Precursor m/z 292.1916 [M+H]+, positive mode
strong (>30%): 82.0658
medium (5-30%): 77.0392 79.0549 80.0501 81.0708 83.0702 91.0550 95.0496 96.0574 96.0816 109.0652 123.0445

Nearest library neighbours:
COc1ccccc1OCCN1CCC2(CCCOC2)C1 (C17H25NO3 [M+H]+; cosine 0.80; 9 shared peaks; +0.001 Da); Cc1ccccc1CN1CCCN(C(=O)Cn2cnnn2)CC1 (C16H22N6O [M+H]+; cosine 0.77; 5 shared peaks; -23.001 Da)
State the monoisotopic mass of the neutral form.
291.1834
Which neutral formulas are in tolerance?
C17H25NO3 (+3.0 ppm), C15H27F2NS (+3.8 ppm), C11H26N5O2P (+6.6 ppm), C12H23F2N5O (-9.4 ppm); 10 CHNOPSFCl formulas within 10 ppm
Write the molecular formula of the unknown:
C17H25NO3
Looking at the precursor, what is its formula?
C17H26NO3+
Structure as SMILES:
COc1ccc(OCCN2CCC3(CCCOC3)C2)cc1
MS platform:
Bruker timsTOF Pro 2
Collision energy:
60 eV
